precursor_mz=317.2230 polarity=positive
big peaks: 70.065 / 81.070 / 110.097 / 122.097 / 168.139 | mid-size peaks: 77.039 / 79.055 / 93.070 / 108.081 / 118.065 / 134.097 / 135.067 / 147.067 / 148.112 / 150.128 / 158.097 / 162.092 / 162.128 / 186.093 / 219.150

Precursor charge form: [M+H]+
Assigned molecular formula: C19H28N2O2
Q: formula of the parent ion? C19H29N2O2+
MS2 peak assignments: 122.097 C8H12N+; 110.097 C7H12N+; 70.065 C4H8N+
Structural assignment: Cc1ccc(NC(=O)CN(C2CC2)C2CCCCC2O)c(C)c1
Instrument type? Bruker timsTOF Pro 2
Which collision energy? 40 eV
Collision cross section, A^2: 179.5
